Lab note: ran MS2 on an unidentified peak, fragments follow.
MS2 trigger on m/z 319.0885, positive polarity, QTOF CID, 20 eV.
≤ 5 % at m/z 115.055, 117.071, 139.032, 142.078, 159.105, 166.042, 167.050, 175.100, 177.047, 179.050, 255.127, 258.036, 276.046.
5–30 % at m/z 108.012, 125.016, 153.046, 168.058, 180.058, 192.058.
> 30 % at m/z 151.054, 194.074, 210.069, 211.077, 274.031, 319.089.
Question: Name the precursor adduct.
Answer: [M+H]+
Question: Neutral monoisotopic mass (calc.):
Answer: 318.0805
Question: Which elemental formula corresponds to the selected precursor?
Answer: C13H20ClN2O3S+
Question: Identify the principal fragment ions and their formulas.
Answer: 274.031 C11H13ClNO3S+; 210.069 C11H13ClNO+; 194.074 C11H13ClN+
Question: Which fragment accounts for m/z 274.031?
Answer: C11H13ClNO3S+
Question: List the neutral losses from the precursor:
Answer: C2H7N (dimethylamine or ethylamine) to 274.031
Question: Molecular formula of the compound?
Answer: C13H19ClN2O3S
Question: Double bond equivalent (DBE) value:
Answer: 5
Question: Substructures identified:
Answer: sulfonamide, benzene ring, morpholine, aryl chloride
Question: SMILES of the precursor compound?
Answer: CC1C(c2cccc(Cl)c2)OCCN1S(=O)(=O)N(C)C
